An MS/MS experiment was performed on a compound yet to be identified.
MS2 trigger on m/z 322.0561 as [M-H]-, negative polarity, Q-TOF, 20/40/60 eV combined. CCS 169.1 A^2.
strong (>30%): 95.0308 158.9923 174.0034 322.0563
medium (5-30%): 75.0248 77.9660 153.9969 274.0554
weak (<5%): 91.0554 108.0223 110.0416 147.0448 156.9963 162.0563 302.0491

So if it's [M-H]-, the molecule itself is 322.0561 + 1.0073 = 323.0634 Da.
Formula: C15H14FNO4S, +1.9 ppm, RDBE 9 (one of 76 candidates at 10 ppm).
Fragments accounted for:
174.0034 C6H5FNO2S-, loss of C9H8O2
162.0563 C9H8NO2-, loss of C6H5FO2S
158.9923 C6H4FO2S-, loss of C9H9NO2
153.9969 C6H4NO2S-, loss of C9H9FO2
95.0308 C6H4F-, loss of C9H9NO4S
77.9660 NO2S-, loss of C15H13FO2
For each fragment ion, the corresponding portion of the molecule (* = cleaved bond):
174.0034 *NS(=O)(=O)c1ccccc1F
162.0563 *NC(Cc1ccccc1)C(=O)O
158.9923 *S(=O)(=O)c1ccccc1F
153.9969 *NS(=O)(=O)c1ccccc1*
Solution: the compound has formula C15H14FNO4S and SMILES c1(S(=O)(=O)NC(Cc2ccccc2)C(=O)O)ccccc1F.
